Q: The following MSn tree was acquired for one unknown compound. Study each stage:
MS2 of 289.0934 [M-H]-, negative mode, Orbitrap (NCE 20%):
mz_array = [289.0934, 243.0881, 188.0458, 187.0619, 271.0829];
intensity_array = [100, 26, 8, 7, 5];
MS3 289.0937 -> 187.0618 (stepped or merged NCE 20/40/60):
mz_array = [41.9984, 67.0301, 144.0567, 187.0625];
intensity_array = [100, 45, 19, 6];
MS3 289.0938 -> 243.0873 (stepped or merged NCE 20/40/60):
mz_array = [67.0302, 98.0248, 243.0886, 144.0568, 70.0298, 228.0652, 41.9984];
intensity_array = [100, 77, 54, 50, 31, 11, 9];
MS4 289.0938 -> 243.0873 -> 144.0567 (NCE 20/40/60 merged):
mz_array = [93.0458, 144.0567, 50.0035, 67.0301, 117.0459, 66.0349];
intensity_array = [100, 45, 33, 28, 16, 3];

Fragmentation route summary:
C13H13N4O4- -(C4H6O3)-> C9H7N4O-
C13H13N4O4- -(CH2O2)-> C12H11N4O2- -(C4H5NO2)-> C8H6N3-
1. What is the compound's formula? C13H14N4O4
2. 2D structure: n1(-c2ccc(C(=O)NCC(C)(O)C(=O)O)cn2)ccnc1
